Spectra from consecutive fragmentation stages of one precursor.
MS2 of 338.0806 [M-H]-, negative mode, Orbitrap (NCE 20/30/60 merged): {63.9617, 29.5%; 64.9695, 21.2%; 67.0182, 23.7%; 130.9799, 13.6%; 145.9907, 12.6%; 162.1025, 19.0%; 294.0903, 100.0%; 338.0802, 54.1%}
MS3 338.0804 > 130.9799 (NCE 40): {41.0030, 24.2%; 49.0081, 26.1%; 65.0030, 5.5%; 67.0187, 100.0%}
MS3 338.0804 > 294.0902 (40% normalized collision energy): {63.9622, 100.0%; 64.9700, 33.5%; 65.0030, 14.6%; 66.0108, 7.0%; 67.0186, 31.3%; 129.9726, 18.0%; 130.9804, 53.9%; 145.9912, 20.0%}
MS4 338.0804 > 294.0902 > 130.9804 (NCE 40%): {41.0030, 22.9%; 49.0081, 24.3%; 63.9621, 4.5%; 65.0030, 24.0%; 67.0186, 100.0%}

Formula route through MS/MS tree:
C14H16N3O5S- -(C10H13N3O2)-> C4H3O3S-
C14H16N3O5S- -(CO2)-> C13H16N3O3S- -(C9H13N3)-> C4H3O3S-
1. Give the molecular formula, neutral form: C14H17N3O5S
2. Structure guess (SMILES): Cn1cc(C(=O)O)c(C2CCCN(S(=O)(=O)c3ccoc3)C2)n1
